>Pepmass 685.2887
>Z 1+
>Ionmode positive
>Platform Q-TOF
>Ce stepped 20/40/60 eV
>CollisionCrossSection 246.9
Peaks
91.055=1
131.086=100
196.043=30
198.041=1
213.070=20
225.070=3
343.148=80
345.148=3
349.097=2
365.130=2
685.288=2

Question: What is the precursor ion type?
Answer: [2M+H]+
Question: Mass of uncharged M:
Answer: 342.1402
Question: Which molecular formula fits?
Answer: C19H22N2O2S
Question: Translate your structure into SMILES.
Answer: CS(=O)c1ccc(CNC(=O)NCc2ccc3c(c2)CCC3)cc1
